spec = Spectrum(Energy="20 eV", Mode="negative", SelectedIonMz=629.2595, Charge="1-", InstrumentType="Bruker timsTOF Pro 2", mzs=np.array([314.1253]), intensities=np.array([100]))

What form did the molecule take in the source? [2M-H]-. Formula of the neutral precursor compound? C15H17N5O3. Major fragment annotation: 314.1253 C15H16N5O3-.
